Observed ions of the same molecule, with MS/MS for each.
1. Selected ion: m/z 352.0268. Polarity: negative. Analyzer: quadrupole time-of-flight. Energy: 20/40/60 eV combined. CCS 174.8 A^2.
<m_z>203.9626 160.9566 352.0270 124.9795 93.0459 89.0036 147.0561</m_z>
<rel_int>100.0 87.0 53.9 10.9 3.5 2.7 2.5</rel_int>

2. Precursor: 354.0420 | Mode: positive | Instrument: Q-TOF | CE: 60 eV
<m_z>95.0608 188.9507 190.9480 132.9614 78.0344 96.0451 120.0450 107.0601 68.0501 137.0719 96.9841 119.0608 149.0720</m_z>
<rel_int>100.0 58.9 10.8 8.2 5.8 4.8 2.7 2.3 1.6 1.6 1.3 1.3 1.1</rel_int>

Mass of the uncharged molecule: 353.0341 from 352.0268 as [M-H]-, 353.0347 from 354.0420 as [M+H]+.
FORMULA	C15H13Cl2N3O3
FRAGMENTS	from the [M-H]- precursor, 203.9626 C7H4Cl2NO2-, 160.9566 C6H3Cl2O-, 124.9795 C6H2ClO-, 93.0459 C5H5N2-
SMILES	O=C(CCNC(=O)c1c(O)cc(Cl)cc1Cl)Nc1ccncc1
NAME	3-[(2,4-dichloro-6-hydroxyphenyl)formamido]-N-(pyridin-4-yl)propanamide
